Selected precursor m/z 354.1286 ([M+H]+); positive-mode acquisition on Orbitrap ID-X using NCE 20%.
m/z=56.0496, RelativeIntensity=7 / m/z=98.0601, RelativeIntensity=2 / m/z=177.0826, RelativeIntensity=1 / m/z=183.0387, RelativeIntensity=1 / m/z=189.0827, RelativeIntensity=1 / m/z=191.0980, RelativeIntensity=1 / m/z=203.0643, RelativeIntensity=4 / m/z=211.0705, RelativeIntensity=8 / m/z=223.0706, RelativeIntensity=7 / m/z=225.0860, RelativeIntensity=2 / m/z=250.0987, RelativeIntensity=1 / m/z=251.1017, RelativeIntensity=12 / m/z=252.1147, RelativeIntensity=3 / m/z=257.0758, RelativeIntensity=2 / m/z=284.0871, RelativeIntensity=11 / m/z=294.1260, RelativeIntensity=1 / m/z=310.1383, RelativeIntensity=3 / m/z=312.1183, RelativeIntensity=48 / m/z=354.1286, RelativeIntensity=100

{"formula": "C16H20FN3O3S", "fragments": "312.1183 C14H19FN3O2S+; 284.0871 C12H15FN3O2S+; 251.1017 C13H16FN2S+; 223.0706 C11H12FN2S+; 211.0705 C10H12FN2S+", "class": "Thiazinanes / Thiomorpholines", "name": "Sutezolid", "smiles": "CC(=O)NCC1CN(c2ccc(N3CCSCC3)c(F)c2)C(=O)O1"}
